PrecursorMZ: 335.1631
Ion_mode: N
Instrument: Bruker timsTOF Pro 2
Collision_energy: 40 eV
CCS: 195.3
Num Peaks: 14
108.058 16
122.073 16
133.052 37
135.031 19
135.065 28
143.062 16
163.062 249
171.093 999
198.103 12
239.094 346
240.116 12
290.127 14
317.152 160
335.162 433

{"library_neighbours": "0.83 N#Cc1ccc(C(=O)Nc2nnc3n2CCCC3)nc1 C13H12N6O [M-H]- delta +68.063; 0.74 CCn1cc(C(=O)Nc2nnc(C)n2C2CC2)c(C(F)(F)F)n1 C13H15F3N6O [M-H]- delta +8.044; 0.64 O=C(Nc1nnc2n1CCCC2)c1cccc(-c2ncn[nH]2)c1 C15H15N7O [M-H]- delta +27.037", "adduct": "[M-H]-", "neutral_mass": "336.1699", "candidate_formulas": "C18H20N6O (+1.5 ppm), C17H24N2O5 (+5.5 ppm), C19H25FO4 (-9.8 ppm); 41 CHNOPSFCl formulas within 10 ppm", "formula": "C18H20N6O", "precursor_ion": "C18H19N6O-", "fragments": "239.094 C13H11N4O-, 171.093 C11H11N2-, 163.062 C7H7N4O-", "groups": "amide; aniline nitrogen; nitrile; benzene ring; pyrrolidine", "name": "3-cyano-N-(5-cyclopropyl-4-methyl-4H-1,2,4-triazol-3-yl)-4-(pyrrolidin-1-yl)benzamide", "smiles": "Cn1c(NC(=O)c2ccc(N3CCCC3)c(C#N)c2)nnc1C1CC1"}
